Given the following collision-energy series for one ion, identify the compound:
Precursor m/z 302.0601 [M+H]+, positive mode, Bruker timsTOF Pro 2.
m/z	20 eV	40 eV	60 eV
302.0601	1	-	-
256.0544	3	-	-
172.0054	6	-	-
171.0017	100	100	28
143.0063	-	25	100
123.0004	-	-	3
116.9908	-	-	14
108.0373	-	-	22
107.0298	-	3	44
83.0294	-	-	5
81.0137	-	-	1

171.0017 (C8H5ClFO+) rules the low-energy spectrum, and 143.0063 (C7H5ClF+) rules the high-energy one.
{"formula": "C13H13ClFNO4", "smiles": "Cc1cc(C(=O)N2CCOCC2C(=O)O)c(Cl)cc1F", "name": "4-(2-chloro-4-fluoro-5-methylbenzoyl)morpholine-3-carboxylic acid"}
